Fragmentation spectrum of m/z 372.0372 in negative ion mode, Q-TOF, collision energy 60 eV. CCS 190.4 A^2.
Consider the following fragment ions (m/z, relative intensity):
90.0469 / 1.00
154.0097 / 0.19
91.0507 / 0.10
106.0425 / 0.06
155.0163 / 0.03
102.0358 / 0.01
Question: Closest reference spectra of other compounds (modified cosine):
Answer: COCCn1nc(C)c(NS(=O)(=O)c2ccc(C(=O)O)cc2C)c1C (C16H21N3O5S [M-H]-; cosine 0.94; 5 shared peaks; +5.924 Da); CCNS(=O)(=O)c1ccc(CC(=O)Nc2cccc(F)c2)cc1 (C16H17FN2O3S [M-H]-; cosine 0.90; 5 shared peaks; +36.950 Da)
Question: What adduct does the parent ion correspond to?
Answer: [M-H]-
Question: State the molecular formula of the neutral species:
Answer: C18H15NO4S2
Question: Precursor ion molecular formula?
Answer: C18H14NO4S2-
Question: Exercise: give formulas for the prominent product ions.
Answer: 154.0097 C7H6O2S-; 106.0425 C7H6O-; 90.0469 C7H6-
Question: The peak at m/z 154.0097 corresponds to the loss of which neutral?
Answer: C11H8NO2S
Question: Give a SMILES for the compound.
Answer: Cc1ccc(S(=O)(=O)Cc2csc(-c3cccc(C(=O)O)c3)n2)cc1
